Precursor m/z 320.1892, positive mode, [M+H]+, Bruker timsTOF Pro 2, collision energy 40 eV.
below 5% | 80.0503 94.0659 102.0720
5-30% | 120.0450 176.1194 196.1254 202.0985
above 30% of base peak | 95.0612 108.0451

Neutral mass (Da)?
319.1808
Which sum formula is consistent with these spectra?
C16H22FN5O
Functional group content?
amide; tertiary amine; pyrrolidine; pyrazole
Write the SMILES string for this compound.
Cc1[nH]ccc1C(=O)NCC1CC(F)CN1Cc1ccnn1C
